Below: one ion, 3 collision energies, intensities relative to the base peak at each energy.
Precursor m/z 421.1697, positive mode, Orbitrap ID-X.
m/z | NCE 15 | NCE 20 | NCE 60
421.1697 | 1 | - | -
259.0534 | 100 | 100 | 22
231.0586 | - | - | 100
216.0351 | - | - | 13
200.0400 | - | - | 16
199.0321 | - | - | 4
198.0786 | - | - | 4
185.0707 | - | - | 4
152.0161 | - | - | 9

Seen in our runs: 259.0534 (C13H11N2O2S+) tops the low-energy scan, 231.0586 (C12H11N2OS+) tops the high-energy scan.
{"adduct": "[M+H]+", "formula": "C23H24N4O2S", "smiles": "COc1ccccc1-c1ccc(SCC(=O)N2CCN(c3ccccc3)CC2)nn1"}
